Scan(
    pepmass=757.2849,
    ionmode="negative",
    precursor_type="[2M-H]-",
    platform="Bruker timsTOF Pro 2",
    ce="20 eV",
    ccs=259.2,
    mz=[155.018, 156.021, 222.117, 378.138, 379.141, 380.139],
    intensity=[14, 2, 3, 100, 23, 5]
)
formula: C19H25NO5S
fragments: 378.138 C19H24NO5S-; 155.018 C7H7O2S-
groups: carboxylic acid, amide, sulfone, benzene ring, pyrrolidine
name: 1-[3-(4-methylbenzenesulfonyl)propanoyl]-octahydro-1H-indole-2-carboxylic acid
smiles: Cc1ccc(S(=O)(=O)CCC(=O)N2C(C(=O)O)CC3CCCCC32)cc1
